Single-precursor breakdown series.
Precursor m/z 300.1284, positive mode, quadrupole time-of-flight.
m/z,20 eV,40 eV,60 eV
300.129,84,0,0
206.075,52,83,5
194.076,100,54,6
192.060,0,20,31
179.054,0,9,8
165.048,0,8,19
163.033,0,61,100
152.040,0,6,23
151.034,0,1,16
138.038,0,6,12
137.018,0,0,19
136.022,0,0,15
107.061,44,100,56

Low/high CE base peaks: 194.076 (C9H12N3S+) / 163.033 (C8H7N2S+).
adduct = [M+H]+
fragments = 206.075 C10H12N3S+, 194.076 C9H12N3S+, 192.060 C9H10N3S+, 165.048 C8H9N2S+, 163.033 C8H7N2S+, 151.034 C7H7N2S+, 107.061 C6H7N2+
formula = C15H17N5S
smiles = Cc1sc2ncnc(N(C)CCc3cnccn3)c2c1C
